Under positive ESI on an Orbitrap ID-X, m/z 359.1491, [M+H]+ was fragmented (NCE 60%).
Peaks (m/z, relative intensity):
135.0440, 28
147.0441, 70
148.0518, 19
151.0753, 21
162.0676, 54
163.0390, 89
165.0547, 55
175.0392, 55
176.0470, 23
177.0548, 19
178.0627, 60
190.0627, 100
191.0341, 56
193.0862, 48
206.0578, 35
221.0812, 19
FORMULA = C20H22O6
GROUPS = ketone, methoxy, benzene ring
SMILES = COc1ccc(C(=O)C=Cc2cc(OC)c(OC)c(OC)c2)cc1OC
NAME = MD2-IN-1
